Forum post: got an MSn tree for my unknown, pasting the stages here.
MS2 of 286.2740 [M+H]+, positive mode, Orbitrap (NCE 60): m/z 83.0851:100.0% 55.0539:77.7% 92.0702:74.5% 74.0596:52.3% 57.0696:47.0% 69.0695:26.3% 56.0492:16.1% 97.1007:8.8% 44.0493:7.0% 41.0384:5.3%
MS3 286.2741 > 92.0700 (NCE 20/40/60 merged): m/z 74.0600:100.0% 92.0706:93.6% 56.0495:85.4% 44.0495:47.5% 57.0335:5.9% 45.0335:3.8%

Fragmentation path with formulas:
C17H36NO2+ -(C14H26)-> C3H10NO2+
Q: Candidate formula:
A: C17H35NO2
Q: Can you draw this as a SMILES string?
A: CC1CCC(C(C)C)C(OCC(O)CNC(C)(C)C)C1
